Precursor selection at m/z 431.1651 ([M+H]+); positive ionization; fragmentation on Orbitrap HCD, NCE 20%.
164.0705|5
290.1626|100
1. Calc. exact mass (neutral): 430.1562
2. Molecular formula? C22H26N2O5S
3. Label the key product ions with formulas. 290.1626 C16H22N2O3+; 164.0705 C9H10NO2+
4. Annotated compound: N-[2-(azepan-1-yl)-2-oxoethyl]-N-(2,3-dihydro-1,4-benzodioxin-6-yl)benzenesulfonamide
5. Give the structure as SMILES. c12cc(N(CC(=O)N3CCCCCC3)S(=O)(=O)c3ccccc3)ccc1OCCO2
